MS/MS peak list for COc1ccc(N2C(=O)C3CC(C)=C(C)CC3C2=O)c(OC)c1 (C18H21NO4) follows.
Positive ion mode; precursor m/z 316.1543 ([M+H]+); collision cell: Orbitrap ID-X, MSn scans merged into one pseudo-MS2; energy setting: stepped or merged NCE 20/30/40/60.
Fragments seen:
65.039 -- 0.23 <C5H5+>
67.054 -- 0.44 <C5H7+>
81.070 -- 0.13 <C6H9+>
91.054 -- 0.33 <C7H7+>
92.049 -- 0.16 <C6H6N+>
93.057 -- 0.21 <C6H7N+>
107.085 -- 0.38 <C8H11+>
109.101 -- 0.74 <C8H13+>
122.060 -- 0.13 <C7H8NO+>
124.039 -- 0.35 <C6H6NO2+>
124.075 -- 0.32 <C7H10NO+>
139.063 -- 0.27 <C7H9NO2+>
152.070 -- 0.40 <C8H10NO2+>
154.086 -- 0.50 <C8H12NO2+>
288.159 -- 0.19 <C17H22NO3+>
316.154 -- 1.00 <C18H22NO4+>
